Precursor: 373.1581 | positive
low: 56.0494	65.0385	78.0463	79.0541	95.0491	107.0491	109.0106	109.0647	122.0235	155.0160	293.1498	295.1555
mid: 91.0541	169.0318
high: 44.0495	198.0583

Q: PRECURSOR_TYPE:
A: [M+H]+
Q: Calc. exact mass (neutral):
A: 372.1508
Q: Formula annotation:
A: C20H24N2O3S
Q: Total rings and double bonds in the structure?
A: 10
Q: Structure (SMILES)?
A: CC(CCc1ccccc1)NC(=O)N1CCS(=O)(=O)c2ccccc2C1
Q: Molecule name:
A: 1,1-dioxo-N-(4-phenylbutan-2-yl)-2,3,4,5-tetrahydro-1lambda6,4-benzothiazepine-4-carboxamide
Q: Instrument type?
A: Orbitrap ID-X, MSn scans merged into one pseudo-MS2
Q: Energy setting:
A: stepped or merged NCE 15/20/40/60
